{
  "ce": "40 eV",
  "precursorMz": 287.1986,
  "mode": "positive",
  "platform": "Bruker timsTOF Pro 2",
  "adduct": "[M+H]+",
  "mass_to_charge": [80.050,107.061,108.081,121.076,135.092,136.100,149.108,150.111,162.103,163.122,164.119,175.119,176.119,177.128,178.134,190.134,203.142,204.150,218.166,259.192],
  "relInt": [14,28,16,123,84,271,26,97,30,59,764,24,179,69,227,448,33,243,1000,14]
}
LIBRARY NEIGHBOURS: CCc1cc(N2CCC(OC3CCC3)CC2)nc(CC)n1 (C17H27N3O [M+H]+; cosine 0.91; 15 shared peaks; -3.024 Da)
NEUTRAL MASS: 286.1906
CANDIDATE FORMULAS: C15H22N6 (+2.5 ppm), C14H27ClN4 (-3.8 ppm), C19H26O2 (-6.8 ppm); 9 CHNOPSFCl formulas within 10 ppm
FORMULA: C15H22N6
FRAGMENTS: 218.166 C13H20N3+, 204.150 C12H18N3+, 190.134 C11H16N3+, 178.134 C10H16N3+, 176.119 C10H14N3+, 164.119 C9H14N3+, 136.100 C8H12N2+, 121.076 C7H9N2+
SMILES: CCc1cc(N2CCCC(n3ccnn3)C2)nc(CC)n1
